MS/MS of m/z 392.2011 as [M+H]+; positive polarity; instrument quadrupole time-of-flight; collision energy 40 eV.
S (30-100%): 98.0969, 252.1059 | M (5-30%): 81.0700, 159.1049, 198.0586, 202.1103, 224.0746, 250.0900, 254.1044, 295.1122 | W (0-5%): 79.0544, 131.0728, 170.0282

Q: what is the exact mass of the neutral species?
391.1930
Report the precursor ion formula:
C20H30N3O3S+
What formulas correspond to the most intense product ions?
295.1122 C14H19N2O3S+, 252.1059 C13H18NO2S+, 250.0900 C13H16NO2S+, 224.0746 C11H14NO2S+, 198.0586 C9H12NO2S+, 159.1049 C11H13N+, 98.0969 C6H12N+, 81.0700 C6H9+
Name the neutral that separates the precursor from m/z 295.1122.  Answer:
C6H11N
Assigned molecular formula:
C20H29N3O3S
How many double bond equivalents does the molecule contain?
8
Annotated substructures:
aniline nitrogen; urea; benzene ring; piperidine
Top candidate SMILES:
CCS(=O)(=O)c1ccc(N2CCC(NC(=O)NC34CCCC3C4)CC2)cc1
